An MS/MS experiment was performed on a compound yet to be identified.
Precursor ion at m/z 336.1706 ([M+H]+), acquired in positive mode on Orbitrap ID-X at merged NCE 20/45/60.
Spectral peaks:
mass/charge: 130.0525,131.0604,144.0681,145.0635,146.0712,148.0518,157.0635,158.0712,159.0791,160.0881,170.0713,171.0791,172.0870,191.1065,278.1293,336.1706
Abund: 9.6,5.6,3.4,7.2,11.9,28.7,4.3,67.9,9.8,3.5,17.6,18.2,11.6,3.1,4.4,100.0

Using [M+H]+, the arithmetic 336.1706 - 1.0073 gives 335.1633 Da for M.
Even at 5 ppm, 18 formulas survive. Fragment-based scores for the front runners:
C20H21N3O2 -0.2 ppm, 100%
C15H22ClN7 +2.4 ppm, 83%
C17H22FN3O3 -3.6 ppm, 98%
C13H18FN9O +4.4 ppm, 83%
Final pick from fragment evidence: C20H21N3O2, at -0.2 ppm, RDBE 12.
The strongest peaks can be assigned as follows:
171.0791 C10H9N3+, loss of C10H13O2
170.0713 C10H8N3+, loss of C10H14O2
158.0712 C9H8N3+, loss of C11H14O2
148.0518 C9H8O2+, loss of C11H14N3
146.0712 C8H8N3+, loss of C12H14O2
Give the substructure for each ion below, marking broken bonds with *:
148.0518 *C(*)c1cccc(OC)c1OC
146.0712 *N(*)c1ncnc2ccccc12
Annotation: c1cccc2c(N3CCC(c4cccc(OC)c4OC)C3)ncnc12, C20H21N3O2
